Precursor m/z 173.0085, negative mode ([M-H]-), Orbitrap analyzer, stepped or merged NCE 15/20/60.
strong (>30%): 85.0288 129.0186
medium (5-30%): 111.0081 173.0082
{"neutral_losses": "CO2 (carbon dioxide) to 129.0186", "formula": "C6H6O6", "class": "Tricarboxylic acids and derivatives", "smiles": "O=C(O)C=C(CC(=O)O)C(=O)O", "name": "cis-Aconitic acid", "reported_from": "Oryza sativa, Homo sapiens, Aconitum japonicum, Aconitum barbatum"}
